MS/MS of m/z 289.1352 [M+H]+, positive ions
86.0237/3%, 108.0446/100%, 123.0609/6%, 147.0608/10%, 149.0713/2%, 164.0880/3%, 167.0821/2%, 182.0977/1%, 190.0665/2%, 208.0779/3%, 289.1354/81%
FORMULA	C16H17FN2O2
FRAGMENTS	208.0779 C11H11FNO2+, 147.0608 C10H8F+, 123.0609 C8H8F+, 108.0446 C6H6NO+, 86.0237 C3H4NO2+
SMILES	Cc1[nH]ccc1C(=O)N1CC(O)CC1c1ccc(F)cc1
INSTRUMENT	Bruker timsTOF Pro 2
COLLISION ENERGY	20 eV
CCS	163.9
